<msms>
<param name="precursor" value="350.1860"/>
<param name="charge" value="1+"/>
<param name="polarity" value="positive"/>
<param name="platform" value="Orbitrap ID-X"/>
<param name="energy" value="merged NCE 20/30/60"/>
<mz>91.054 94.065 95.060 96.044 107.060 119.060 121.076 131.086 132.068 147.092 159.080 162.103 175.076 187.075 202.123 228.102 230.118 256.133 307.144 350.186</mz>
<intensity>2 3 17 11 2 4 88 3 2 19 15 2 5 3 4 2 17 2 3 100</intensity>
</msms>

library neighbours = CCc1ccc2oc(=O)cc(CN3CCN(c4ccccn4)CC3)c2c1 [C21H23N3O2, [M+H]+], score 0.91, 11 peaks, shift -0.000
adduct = [M+H]+
formula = C21H23N3O2
fragments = 230.118 C14H16NO2+; 202.123 C13H16NO+; 175.076 C11H11O2+; 159.080 C11H11O+; 147.092 C9H11N2+; 121.076 C7H9N2+; 119.060 C7H7N2+; 95.060 C5H7N2+
class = Diazinanes
smiles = Cc1cc(C)c2c(CN3CCN(c4ccccn4)CC3)cc(=O)oc2c1
